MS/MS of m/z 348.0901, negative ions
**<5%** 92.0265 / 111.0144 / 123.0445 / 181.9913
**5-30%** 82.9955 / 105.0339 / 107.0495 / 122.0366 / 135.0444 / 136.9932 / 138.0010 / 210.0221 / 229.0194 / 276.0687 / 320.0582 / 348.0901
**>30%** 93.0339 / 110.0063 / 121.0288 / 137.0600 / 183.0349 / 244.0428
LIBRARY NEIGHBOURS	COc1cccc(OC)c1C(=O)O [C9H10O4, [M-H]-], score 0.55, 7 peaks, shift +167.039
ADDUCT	[M-H]-
FORMULA	C17H19NO5S
FRAGMENTS	137.0600 C8H9O2-; 110.0063 C5H4NS-; 93.0339 C6H5O-
RDBE	9
SMILES	CCOC(=O)c1sc(NC(=O)c2c(OC)cccc2OC)cc1C
INSTRUMENT	Orbitrap ID-X
COLLISION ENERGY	NCE 45%
